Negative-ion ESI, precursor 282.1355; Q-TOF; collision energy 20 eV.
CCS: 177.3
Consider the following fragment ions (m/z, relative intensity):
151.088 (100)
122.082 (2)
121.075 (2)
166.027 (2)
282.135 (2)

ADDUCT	[M-H]-
NEUTRAL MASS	283.1433
CANDIDATE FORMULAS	C15H17N5O (-1.9 ppm), C9H22ClN5O3 (+5.9 ppm), C12H18FN5O2 (-5.9 ppm), C13H22N3O2P (-7.7 ppm); 16 CHNOPSFCl formulas within 10 ppm
FORMULA	C15H17N5O
PRECURSOR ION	C15H16N5O-
RDBE	10
SMILES	N#Cc1ncccc1NCC1CCCOC1c1cn[nH]c1
